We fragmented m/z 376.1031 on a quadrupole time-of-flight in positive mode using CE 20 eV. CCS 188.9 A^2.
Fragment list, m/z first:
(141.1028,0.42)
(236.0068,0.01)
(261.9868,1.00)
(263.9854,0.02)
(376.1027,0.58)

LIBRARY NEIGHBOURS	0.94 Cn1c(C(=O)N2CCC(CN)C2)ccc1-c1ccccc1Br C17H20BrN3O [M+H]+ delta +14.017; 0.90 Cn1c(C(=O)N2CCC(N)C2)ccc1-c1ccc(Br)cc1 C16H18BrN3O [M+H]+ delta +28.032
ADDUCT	[M+H]+
FORMULA	C18H22BrN3O
PRECURSOR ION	C18H23BrN3O+
SMILES	CNCC1CCN(C(=O)c2ccc(-c3cccc(Br)c3)n2C)C1
